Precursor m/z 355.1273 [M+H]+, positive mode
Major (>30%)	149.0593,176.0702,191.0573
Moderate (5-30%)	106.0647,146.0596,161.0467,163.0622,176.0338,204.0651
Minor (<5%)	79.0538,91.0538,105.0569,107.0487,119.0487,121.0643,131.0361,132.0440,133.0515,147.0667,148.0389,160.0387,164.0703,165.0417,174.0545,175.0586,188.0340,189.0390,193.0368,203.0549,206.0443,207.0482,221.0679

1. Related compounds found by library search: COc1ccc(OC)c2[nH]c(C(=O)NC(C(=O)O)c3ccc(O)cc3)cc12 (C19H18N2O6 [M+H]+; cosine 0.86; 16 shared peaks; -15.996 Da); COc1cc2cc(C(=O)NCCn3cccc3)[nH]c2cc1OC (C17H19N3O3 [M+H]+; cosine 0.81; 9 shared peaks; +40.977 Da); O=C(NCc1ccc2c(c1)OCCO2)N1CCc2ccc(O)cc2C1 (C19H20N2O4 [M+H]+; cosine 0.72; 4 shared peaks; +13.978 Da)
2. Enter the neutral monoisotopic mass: 354.1216
3. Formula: C19H18N2O5
4. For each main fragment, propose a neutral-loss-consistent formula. 191.0573 C10H9NO3+; 176.0702 C10H10NO2+; 161.0467 C9H7NO2+
5. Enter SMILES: COc1ccc(OC)c2[nH]c(C(=O)NC(C(=O)O)c3ccccc3)cc12
6. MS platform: Orbitrap ID-X
7. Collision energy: 60% (normalized)
